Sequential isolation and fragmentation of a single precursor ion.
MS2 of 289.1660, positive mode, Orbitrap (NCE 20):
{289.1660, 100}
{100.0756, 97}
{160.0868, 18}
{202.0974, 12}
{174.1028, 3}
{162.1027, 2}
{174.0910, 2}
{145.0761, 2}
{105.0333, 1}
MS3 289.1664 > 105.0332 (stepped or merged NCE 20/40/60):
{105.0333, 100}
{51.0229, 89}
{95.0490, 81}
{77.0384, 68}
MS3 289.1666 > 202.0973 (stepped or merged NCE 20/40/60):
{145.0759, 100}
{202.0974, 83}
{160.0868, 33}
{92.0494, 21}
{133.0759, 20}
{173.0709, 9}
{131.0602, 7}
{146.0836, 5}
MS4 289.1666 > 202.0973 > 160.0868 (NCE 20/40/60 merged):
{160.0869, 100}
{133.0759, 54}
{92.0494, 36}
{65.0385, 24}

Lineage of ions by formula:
C15H21N4O2+ -(C4H9NO)-> C11H12N3O+ -(C2H2O)-> C9H10N3+
Adduct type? [M+H]+. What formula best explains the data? C15H20N4O2. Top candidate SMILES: Cn1c(CNC(=O)CN2CCOCC2)nc2ccccc21.
